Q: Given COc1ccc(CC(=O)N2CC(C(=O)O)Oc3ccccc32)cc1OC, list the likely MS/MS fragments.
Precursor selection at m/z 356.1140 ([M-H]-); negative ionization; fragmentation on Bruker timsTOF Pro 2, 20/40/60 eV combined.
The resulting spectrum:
93.035 6 C6H5O-
108.045 9 C6H6NO-
118.030 23 C7H4NO-
121.030 4 C7H5O2-
132.046 9 C8H6NO-
134.061 60 C8H8NO-
178.051 100 C9H8NO3-
356.114 3 C19H18NO6-
